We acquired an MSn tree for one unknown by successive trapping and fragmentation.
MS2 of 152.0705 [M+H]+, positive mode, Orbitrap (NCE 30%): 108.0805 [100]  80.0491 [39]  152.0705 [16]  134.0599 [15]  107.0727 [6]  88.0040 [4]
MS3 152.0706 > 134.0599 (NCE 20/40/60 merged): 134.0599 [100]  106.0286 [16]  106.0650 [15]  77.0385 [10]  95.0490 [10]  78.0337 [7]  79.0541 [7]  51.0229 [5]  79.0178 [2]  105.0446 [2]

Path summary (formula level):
C8H10NO2+ -(H2O)-> C8H8NO+
formula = C8H9NO2
smiles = C(=O)(O)c1cc2n(c1)CCC2
